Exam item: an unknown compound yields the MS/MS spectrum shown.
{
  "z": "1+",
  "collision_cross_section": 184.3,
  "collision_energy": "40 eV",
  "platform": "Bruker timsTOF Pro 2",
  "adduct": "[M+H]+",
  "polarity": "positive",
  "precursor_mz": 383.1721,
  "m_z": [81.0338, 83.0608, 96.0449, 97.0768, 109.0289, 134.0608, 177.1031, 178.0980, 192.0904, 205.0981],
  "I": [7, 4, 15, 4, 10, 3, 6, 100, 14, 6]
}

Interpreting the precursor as [M+H]+ gives M = 383.1721 - 1.0073, i.e. 382.1648 Da.
Mass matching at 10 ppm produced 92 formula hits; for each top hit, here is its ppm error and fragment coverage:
C13H22N10O2S +0.1 ppm, 100%
C17H23FN4O5 -1.1 ppm, 100%
C20H22N4O4 +1.9 ppm, 100%
C18H27N2O5P -2.4 ppm, 100%
Fragment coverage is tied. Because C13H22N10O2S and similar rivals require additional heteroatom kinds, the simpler C20H22N4O4 is chosen (+1.9 ppm; RDBE 12).
Going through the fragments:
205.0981 C11H13N2O2+, loss of C9H10N2O2
192.0904 C10H12N2O2+, loss of C10H11N2O2
178.0980 C9H12N3O+, loss of C11H11NO3
177.1031 C10H13N2O+, loss of C10H10N2O3
109.0289 C6H5O2+, loss of C14H18N4O2
96.0449 C5H6NO+, loss of C15H17N3O3
81.0338 C5H5O+, loss of C15H18N4O3
Rough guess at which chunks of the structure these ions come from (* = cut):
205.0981 *Cc1ccc(C(=O)N2CCN(C*)CC2)o1
178.0980 *N1CCN(Cc2cc(C)no2)CC1
109.0289 *Cc1ccc(C(*)=O)o1
96.0449 *Cc1cc(C)no1
We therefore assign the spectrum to C(c1cc(C)no1)N1CCN(C(=O)c2ccc(Cn3ccccc3=O)o2)CC1, a compound of formula C20H22N4O4.
